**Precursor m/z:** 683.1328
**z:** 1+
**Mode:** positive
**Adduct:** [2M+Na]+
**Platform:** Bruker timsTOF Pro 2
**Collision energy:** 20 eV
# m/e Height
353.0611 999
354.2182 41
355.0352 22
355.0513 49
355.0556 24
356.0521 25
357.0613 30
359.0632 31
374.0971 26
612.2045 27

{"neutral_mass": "330.0708", "formula": "C13H18N2O4S2", "precursor_ion": "C26H36N4NaO8S4+"}
